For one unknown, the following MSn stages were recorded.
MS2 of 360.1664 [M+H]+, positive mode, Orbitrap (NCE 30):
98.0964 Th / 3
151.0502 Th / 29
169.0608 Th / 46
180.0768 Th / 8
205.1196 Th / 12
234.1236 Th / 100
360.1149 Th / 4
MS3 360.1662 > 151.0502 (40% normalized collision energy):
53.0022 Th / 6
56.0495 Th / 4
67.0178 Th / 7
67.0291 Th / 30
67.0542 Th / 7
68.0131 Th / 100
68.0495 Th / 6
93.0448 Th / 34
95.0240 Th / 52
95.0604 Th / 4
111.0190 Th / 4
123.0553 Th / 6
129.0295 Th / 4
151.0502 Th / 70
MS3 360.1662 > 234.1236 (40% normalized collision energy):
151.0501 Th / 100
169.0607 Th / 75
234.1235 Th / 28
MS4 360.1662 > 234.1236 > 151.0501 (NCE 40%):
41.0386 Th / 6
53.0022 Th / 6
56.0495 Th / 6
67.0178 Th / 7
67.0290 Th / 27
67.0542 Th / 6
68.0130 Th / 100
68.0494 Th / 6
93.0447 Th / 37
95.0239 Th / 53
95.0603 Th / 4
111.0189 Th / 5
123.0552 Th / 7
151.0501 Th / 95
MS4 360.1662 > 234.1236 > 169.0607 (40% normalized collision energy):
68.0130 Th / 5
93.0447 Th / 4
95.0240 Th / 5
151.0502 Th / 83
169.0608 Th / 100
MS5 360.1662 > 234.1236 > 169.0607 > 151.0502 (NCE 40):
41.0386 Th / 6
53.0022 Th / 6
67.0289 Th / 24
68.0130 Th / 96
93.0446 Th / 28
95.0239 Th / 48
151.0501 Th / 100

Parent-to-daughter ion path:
C17H22N5O4+ -(C10H15N3O2)-> C7H7N2O2+
C17H22N5O4+ -(C5H6N2O2)-> C12H16N3O2+ -(C5H9N)-> C7H7N2O2+
Q: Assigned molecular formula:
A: C17H21N5O4
Q: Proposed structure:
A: COc1cncc(OC2CCCN(C(=O)c3cc4n(n3)CCCO4)C2)n1
